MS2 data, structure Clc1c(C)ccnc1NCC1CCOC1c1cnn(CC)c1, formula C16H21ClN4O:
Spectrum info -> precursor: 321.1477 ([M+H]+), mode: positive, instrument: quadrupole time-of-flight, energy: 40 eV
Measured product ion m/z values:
#mass	Intensity
155.0376	100
167.1185	42
149.1078	10
179.1186	9
137.1076	7
126.0108	7
121.0768	5
